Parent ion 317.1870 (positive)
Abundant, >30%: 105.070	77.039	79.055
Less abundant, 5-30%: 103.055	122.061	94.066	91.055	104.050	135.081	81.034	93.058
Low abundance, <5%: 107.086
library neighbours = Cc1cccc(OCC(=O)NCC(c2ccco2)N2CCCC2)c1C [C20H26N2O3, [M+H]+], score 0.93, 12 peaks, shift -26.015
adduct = [M+H]+
neutral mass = 316.1787
formula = C18H24N2O3
diagnostic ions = 77.039 = phenyl
groups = amide, tertiary amine, benzene ring, furan
smiles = Cc1cc(C)cc(OCC(=O)NCC(c2ccco2)N(C)C)c1
instrument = Bruker timsTOF Pro 2
collision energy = 60 eV
ccs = 182.8
